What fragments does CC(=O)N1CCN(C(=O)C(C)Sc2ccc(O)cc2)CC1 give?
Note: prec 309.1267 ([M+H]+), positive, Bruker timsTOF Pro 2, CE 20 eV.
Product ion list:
{[86.0603,0.034] C4H8NO+|[87.0919,0.090] C4H11N2+|[129.1029,1.000] C6H13N2O+|[153.0374,0.455] C8H9OS+|[215.0856,0.029] C9H15N2O2S+|[267.1152,0.043] C13H19N2O2S+|[309.1265,0.144] C15H21N2O3S+}
